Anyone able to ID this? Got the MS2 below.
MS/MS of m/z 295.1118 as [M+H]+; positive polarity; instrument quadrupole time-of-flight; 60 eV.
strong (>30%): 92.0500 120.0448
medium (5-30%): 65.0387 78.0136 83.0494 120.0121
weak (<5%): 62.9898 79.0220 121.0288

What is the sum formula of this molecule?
C14H18N2O3S
In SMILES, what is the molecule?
CC1CC1C(=O)Nc1ccc(C(=O)N=S(C)(C)=O)cc1
Annotated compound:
N-[dimethyl(oxo)-lambda6-sulfanylidene]-4-(2-methylcyclopropaneamido)benzamide
